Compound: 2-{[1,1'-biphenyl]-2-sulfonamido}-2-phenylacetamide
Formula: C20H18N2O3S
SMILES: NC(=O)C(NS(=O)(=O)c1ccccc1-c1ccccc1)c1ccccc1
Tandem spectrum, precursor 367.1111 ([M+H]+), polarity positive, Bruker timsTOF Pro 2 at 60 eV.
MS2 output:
strong (>30%): 152.0625 [C12H8+] 106.0657 [C7H8N+] 153.0698 [C12H9+] 79.0549 [C6H7+]
medium (5-30%): 168.0575 151.0547 [C12H7+] 77.0391 [C6H5+] 171.0266 [C11H7S+] 200.0292 [C12H8OS+] 127.0548
weak (<5%): 172.0347 [C11H8S+] 128.0628 134.0602 [C8H8NO+] 239.0869 240.0917
